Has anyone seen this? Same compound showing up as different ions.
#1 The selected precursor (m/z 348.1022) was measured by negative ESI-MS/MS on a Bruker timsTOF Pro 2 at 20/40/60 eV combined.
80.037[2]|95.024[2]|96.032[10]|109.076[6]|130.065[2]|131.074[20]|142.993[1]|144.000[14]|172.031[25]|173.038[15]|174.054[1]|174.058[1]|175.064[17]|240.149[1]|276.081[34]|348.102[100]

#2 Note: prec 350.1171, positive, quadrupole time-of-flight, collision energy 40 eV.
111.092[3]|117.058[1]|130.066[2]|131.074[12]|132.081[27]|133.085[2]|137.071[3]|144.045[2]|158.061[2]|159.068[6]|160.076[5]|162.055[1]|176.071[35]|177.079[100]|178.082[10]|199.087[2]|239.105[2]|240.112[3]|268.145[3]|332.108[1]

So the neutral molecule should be 349.1095 from 348.1022 as [M-H]-, 349.1098 from 350.1171 as [M+H]+.
Question: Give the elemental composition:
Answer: C16H19N3O4S
Question: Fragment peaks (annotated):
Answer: from the [M-H]- precursor, 276.081 C13H14N3O2S-, 175.064 C10H9NO2-, 173.038 C6H9N2O2S-, 172.031 C6H8N2O2S-, 144.000 C4H4N2O2S-
Question: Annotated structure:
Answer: O=C(O)c1cccc2c1CCCN2S(=O)(=O)c1cn(CC)c(C)n1
